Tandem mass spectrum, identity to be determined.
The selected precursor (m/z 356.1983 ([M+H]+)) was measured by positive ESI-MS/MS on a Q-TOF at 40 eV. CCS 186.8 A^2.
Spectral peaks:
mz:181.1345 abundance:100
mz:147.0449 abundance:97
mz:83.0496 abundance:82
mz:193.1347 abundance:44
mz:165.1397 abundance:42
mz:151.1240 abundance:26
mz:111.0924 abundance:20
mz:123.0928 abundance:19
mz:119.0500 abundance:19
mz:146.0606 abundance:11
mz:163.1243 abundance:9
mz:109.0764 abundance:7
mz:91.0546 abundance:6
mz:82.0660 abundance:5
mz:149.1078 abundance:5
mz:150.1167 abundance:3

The [M+H]+ assignment implies a neutral mass of 356.1983 - 1.0073 = 355.1910 Da.
Only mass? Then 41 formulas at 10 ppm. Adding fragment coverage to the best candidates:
C17H26FN3O4 +0.8 ppm, 100%
C13H25N9OS +2.1 ppm, 100%
C20H25N3O3 +4.0 ppm, 100%
Coverage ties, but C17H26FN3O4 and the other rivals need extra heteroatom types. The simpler C20H25N3O3 is right (+4.0 ppm; RDBE 10).
Main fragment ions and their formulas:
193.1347 C11H17N2O+, loss of C9H9NO2
181.1345 C10H17N2O+, loss of C10H9NO2
165.1397 C10H17N2+, loss of C10H9NO3
151.1240 C9H15N2+, loss of C11H11NO3
147.0449 C9H7O2+, loss of C11H19N3O
111.0924 C6H11N2+, loss of C14H15NO3
83.0496 C5H7O+, loss of C15H19N3O2
Proposed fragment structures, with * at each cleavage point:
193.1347 *CC1CCOC1c1c(C)nn(C)c1C
181.1345 *C1CCOC1c1c(C)nn(C)c1C
147.0449 *C(=O)c1ccc2c(c1)COC2
111.0924 *c1c(C)nn(C)c1C
Identified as Cc1nn(C)c(C)c1C1OCCC1CNC(=O)c1ccc2c(c1)COC2 (molecular formula C20H25N3O3).
